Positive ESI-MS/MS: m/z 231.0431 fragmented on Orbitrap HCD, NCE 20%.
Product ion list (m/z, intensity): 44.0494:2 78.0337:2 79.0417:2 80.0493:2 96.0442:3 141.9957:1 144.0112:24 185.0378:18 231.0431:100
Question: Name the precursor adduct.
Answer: [M+H]+
Question: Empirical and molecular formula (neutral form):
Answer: C8H10N2O4S
Question: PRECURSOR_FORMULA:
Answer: C8H11N2O4S+
Question: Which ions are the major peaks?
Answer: 185.0378 C7H9N2O2S+; 144.0112 C5H6NO2S+
Question: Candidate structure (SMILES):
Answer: n1cccc(S(=O)(=O)N(C)CC(=O)O)c1
Question: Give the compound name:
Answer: 2-(N-methylpyridine-3-sulfonamido)acetic acid
